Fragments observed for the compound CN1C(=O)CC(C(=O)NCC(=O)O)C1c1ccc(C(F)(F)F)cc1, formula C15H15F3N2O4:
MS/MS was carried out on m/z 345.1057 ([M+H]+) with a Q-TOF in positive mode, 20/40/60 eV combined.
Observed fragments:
strong (>30%): 188.069 185.058 345.107
medium (5-30%): 165.052 244.095 270.074
weak (<5%): 183.042 242.079 288.085 116.062 145.045 159.042 164.043 211.037 232.059
CCS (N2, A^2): 179.0
